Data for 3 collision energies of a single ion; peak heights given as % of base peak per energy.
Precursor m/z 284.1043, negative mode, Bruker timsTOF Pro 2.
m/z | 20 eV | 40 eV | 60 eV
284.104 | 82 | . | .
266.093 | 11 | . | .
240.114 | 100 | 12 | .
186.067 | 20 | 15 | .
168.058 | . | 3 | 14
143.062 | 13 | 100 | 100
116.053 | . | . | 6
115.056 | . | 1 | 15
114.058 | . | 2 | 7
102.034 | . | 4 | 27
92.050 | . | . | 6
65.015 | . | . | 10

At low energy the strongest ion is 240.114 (C14H14N3O-), but at high energy 143.062 (C9H7N2-) outgrows it.
Q: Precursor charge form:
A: [M-H]-
Q: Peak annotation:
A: 266.093 C15H12N3O2-, 240.114 C14H14N3O-, 186.067 C10H8N3O-, 168.058 C10H6N3-, 143.062 C9H7N2-
Q: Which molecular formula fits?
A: C15H15N3O3
Q: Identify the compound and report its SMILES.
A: O=C(O)C1CCN(C(=O)c2cc(-c3ccccc3)[nH]n2)C1
Q: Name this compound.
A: 1-(5-phenyl-1H-pyrazole-3-carbonyl)pyrrolidine-3-carboxylic acid
